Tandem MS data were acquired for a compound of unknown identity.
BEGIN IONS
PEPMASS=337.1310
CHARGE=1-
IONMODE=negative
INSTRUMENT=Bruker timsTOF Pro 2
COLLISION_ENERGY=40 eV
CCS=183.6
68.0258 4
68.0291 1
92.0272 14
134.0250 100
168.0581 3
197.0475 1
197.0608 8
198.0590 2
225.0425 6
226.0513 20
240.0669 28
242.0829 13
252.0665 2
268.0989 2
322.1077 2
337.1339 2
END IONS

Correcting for [M-H]-, the parent compound comes out at 337.1310 + 1.0073 = 338.1383 Da.
Q: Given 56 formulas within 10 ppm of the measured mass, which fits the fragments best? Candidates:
C11H18N10OS -0.9 ppm, 100%
C18H18N4O3 +1.1 ppm, 99%
C13H19ClN8O +3.7 ppm, 98%
Fragment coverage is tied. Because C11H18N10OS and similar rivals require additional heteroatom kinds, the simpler C18H18N4O3 is chosen (+1.1 ppm; RDBE 12).
Identify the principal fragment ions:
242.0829 C14H12NO3-, loss of C4H5N3
240.0669 C14H10NO3-, loss of C4H7N3
226.0513 C13H8NO3-, loss of C5H9N3
197.0608 C13H9O2-, loss of C5H8N4O
134.0250 C7H4NO2-, loss of C11H13N3O
92.0272 C4H2N3-, loss of C14H15NO3
68.0258 C2H2N3-, loss of C16H15NO3
Substructure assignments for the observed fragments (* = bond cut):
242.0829 *Oc1cccc(NC(=O)c2cccc(OC)c2)c1
240.0669 *Oc1cccc(NC(=O)c2cccc(OC)c2)c1
226.0513 *Oc1cccc(NC(=O)c2cccc(O*)c2)c1
68.0258 *n1cncn1
Solution: 3-methoxy-N-{3-[2-(1H-1,2,4-triazol-1-yl)ethoxy]phenyl}benzamide (C18H18N4O3), SMILES COc1cccc(C(=O)Nc2cccc(OCCn3cncn3)c2)c1.
